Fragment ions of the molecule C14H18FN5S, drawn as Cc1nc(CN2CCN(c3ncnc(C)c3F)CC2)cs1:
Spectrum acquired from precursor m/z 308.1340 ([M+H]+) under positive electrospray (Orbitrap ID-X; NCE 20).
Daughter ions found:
**Major [>30%]** 308.134
**Moderate [5-30%]** 112.021, 154.077
**Minor [<5%]** 130.032
